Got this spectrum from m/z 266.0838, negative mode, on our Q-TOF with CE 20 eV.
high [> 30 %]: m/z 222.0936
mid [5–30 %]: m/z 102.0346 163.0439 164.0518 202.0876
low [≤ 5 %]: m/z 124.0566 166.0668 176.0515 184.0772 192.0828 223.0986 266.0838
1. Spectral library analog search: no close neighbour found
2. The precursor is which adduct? [M-H]-
3. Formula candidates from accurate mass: C13H14FNO4 (+1.5 ppm), C11H16F3NOS (+2.3 ppm), C8H14F5NO3 (+6.3 ppm), C11H14ClN5O (+8.9 ppm), C10H14N5O2P (+9.6 ppm); 20 CHNOPSFCl formulas within 10 ppm
4. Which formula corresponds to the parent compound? C13H14FNO4
5. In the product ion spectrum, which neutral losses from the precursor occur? CO2 (carbon dioxide) to 222.0936
6. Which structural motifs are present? carboxylic acid; amide; benzene ring; aryl fluoride
7. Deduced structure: c1c(NC(=O)C2CCCO2)ccc(CC(=O)O)c1F
8. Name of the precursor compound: 2-[2-fluoro-4-(oxolane-2-amido)phenyl]acetic acid
